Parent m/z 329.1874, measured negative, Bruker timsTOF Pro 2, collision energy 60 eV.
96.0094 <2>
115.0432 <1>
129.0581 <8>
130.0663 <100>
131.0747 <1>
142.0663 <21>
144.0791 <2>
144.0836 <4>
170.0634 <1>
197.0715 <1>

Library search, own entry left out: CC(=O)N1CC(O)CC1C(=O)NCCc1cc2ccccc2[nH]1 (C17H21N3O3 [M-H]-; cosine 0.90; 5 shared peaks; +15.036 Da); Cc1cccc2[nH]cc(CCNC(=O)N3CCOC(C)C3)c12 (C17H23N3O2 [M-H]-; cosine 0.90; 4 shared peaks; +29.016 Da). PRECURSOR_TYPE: [M-H]-. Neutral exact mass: 330.1943. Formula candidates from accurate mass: C19H26N2O3 (+1.0 ppm), C16H30ClF3O (+2.9 ppm), C13H27N6O2P (+4.1 ppm), C17H23FN6 (-6.5 ppm); 26 CHNOPSFCl formulas within 10 ppm. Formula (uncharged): C19H26N2O3. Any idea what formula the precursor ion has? C19H25N2O3-. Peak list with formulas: 144.0836 C10H10N-; 142.0663 C10H8N-; 130.0663 C9H8N-; 129.0581 C9H7N-. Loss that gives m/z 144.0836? C9H15NO3. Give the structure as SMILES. CCOC(=O)C(NC(=O)Cc1c[nH]c2cccc(C)c12)C(C)(C)C.
